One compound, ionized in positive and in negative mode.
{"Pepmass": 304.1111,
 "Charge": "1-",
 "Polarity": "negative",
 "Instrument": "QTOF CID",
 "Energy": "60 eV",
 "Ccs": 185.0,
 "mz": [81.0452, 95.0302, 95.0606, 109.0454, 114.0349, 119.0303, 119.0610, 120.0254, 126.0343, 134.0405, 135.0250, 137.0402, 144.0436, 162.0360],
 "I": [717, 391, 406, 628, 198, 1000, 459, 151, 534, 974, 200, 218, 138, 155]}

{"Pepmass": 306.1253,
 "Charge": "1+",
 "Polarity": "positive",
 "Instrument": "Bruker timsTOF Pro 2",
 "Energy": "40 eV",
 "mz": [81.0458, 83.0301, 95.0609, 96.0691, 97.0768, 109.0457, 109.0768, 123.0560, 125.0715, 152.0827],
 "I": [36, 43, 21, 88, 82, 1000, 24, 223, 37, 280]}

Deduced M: 305.1184 from 304.1111 as [M-H]-; 305.1180 from 306.1253 as [M+H]+.
{"formula": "C15H16FN3O3", "fragments": "from the [M+H]+ precursor, 109.0457 C7H6F+; 97.0768 C5H9N2+; 96.0691 C5H8N2+", "smiles": "Cc1cc(C(=O)N(CC(=O)O)Cc2ccc(F)cc2)n(C)n1"}
